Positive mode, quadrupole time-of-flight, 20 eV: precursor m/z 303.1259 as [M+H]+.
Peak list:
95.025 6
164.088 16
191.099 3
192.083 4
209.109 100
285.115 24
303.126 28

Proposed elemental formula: C15H15FN4O2
Which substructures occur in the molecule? amide; lactam; benzene ring; pyrazole; aryl fluoride
Assigned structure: c1(N2CCCC(NC(=O)c3cn[nH]c3)C2=O)ccccc1F
